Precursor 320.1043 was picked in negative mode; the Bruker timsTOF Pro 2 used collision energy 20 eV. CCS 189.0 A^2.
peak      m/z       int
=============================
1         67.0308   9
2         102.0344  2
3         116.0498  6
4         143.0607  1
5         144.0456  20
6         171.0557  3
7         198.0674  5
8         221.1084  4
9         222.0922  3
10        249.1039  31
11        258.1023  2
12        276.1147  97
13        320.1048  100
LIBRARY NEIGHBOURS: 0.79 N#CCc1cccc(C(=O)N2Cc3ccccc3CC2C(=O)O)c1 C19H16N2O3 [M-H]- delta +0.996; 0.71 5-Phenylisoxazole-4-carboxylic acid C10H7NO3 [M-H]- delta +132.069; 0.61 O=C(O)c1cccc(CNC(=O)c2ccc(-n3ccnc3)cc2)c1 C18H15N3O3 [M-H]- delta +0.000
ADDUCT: [M-H]-
CANDIDATE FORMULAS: C18H15N3O3 (+0.7 ppm), C12H20ClF4NO2 (-0.9 ppm), C13H16ClN7O (+3.4 ppm), C13H15F4N3O2 (+4.8 ppm), C8H16ClF4N7 (+7.5 ppm); 53 CHNOPSFCl formulas within 10 ppm
FORMULA: C18H15N3O3
FRAGMENTS: 276.1147 C17H14N3O-, 144.0456 C9H6NO-, 67.0308 C3H3N2-
GROUPS: carboxylic acid, amide, benzene ring, pyrazole
SMILES: C(=O)(O)c1ccc(C(=O)NCc2ccccc2-n2cccn2)cc1
